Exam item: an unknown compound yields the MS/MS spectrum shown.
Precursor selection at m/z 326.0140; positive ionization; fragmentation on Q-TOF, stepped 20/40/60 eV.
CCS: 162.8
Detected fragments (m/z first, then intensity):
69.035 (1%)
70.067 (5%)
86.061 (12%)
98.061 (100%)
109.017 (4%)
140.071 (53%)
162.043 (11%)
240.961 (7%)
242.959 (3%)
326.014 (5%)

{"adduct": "[M+H]+", "neutral_mass": "325.0062", "fragments": "162.043 C8H6N2O2+, 98.061 C5H8NO+, 86.061 C4H8NO+", "formula": "C12H12BrN3O3", "rdbe": "8", "groups": "lactam; furan; aryl bromide", "smiles": "O=C1CCCN1CCc1nc(-c2ccc(Br)o2)no1"}
